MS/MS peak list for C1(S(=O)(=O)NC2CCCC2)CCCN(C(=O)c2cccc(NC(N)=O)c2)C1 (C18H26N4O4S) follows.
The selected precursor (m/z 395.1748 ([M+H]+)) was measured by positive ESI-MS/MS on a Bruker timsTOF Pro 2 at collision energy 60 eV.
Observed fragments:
(163.051,17.9)(C8H7N2O2+) (146.024,100.0)(C8H4NO2+) (135.056,17.3)(C7H7N2O+) (118.029,21.5)(C7H4NO+) (108.044,4.8)(C6H6NO+) (92.050,17.4)(C6H6N+) (90.034,14.3)(C6H4N+)
Ion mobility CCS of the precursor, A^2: 195.2
